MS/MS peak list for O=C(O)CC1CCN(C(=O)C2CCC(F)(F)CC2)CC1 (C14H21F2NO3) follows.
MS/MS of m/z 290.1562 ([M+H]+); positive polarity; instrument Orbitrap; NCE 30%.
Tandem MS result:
270.150 <999> C14H21FNO3+
144.102 <295> C7H14NO2+
126.091 <113> C7H12NO+
99.060 <82> C6H8F+
58.065 <51> C3H8N+
